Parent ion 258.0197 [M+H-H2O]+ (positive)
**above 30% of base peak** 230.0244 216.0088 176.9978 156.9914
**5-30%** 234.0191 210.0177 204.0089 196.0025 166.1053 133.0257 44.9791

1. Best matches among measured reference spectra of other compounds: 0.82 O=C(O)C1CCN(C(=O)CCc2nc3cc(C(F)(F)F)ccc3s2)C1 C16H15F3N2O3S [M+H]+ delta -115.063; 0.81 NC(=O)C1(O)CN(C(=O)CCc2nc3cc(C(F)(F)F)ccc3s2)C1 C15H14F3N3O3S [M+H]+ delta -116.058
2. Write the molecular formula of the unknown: C11H8F3NO2S
3. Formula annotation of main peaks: 230.0244 C10H7F3NS+, 216.0088 C9H5F3NS+, 210.0177 C10H6F2NS+, 204.0089 C8H5F3NS+, 196.0025 C9H4F2NS+
4. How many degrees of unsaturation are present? 7
5. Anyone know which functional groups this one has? carboxylic acid, benzene ring, thiazole, trifluoromethyl
6. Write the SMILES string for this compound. c1c(C(F)(F)F)ccc2sc(CCC(=O)O)nc12
7. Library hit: 3-[5-(trifluoromethyl)-1,3-benzothiazol-2-yl]propanoic acid
8. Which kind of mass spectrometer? Orbitrap ID-X
9. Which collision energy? NCE 60
